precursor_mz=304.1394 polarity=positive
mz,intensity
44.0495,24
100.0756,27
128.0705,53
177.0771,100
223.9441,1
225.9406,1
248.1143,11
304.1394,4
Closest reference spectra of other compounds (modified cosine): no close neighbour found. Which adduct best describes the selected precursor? [M+H]+. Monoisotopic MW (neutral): 303.1331. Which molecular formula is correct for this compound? C14H17N5O3. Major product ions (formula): 248.1143 C11H14N5O2+, 177.0771 C8H9N4O+, 128.0705 C6H10NO2+, 100.0756 C5H10NO+, 44.0495 C2H6N+. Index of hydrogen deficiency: 9. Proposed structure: CCC(=O)NC(C)C(=O)Nc1cccc(-c2n[nH]c(=O)[nH]2)c1. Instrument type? Orbitrap ID-X. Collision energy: 15% (normalized).
